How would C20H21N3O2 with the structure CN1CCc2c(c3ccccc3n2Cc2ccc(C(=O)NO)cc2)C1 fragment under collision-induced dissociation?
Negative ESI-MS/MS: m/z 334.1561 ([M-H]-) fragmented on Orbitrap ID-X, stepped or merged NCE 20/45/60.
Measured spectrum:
Peak, mass, Abund, assignment
1, 57.993, 14, CNO2-
2, 142.066, 67, C10H8N-
3, 149.048, 16, C8H7NO2-
4, 185.108, 34, C12H13N2-
5, 334.155, 100, C20H20N3O2-
